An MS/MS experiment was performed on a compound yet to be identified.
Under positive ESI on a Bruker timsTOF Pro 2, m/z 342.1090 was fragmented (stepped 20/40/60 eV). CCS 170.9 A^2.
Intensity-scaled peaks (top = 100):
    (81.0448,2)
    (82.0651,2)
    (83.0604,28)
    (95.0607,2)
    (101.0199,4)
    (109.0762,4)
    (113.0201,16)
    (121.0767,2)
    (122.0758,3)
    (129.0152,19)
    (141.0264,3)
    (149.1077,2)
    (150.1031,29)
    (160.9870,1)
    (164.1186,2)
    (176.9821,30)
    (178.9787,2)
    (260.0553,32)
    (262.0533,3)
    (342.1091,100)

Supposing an [M+H]+ ion, M works out to 342.1090 - 1.0073 = 341.1017 Da.
The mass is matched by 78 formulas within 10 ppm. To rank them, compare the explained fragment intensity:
C8H17F2N9S2 +0.2 ppm, 100%
C10H15N9O3S -0.4 ppm, 100%
C15H17F2N3O2S +2.3 ppm, 100%
C12H18F3N3O3S -1.1 ppm, 99%
While C15H17F2N3O2S and C8H17F2N9S2 explain an equal share of the peaks, the assignment goes to C15H17F2N3O2S (+2.3 ppm, RDBE 8).
Product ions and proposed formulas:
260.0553 C11H12F2NO2S+, loss of C4H6N2
176.9821 C6H3F2O2S+, loss of C9H15N3
150.1031 C8H12N3+, loss of C7H6F2O2S
113.0201 C6H3F2+, loss of C9H15N3O2S
83.0604 C4H7N2+, loss of C11H11F2NO2S
Cleaved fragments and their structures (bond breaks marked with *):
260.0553 *C1CCCCN1S(=O)(=O)c1ccc(F)cc1F
176.9821 *S(=O)(=O)c1ccc(F)cc1F
150.1031 *N1CCCCC1c1ccnn1*
113.0201 *c1ccc(F)cc1F
Annotation: Cn1nccc1C1CCCCN1S(=O)(=O)c1ccc(F)cc1F, C15H17F2N3O2S
